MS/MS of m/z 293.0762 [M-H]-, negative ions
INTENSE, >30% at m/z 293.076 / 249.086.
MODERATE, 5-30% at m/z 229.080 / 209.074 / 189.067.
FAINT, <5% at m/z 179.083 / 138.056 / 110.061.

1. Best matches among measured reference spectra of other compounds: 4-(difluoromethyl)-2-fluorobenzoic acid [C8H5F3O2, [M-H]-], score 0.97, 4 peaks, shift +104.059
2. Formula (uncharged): C11H13F3N2O4
3. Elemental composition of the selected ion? C11H12F3N2O4-
4. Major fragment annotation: 249.086 C10H12F3N2O2-, 229.080 C10H11F2N2O2-, 209.074 C10H10FN2O2-, 189.067 C10H9N2O2-, 138.056 C7H8NO2-
5. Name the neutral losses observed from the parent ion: CO2 (carbon dioxide) to 249.086
6. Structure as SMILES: FC(F)(F)CN1CCC(NC(=O)C2(C(=O)O)CC2)C1=O
7. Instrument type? Bruker timsTOF Pro 2
8. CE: 20 eV
